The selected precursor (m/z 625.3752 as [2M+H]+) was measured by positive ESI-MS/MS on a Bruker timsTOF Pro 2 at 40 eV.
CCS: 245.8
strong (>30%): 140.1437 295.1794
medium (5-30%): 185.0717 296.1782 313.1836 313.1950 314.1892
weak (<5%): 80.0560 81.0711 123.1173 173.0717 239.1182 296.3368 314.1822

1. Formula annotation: C19H24N2O2
2. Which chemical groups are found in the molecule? amide, alcohol, benzene ring, pyridine, pyrrolidine
3. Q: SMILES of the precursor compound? CC(C)CC1(CO)CCCN1C(=O)c1nccc2ccccc12
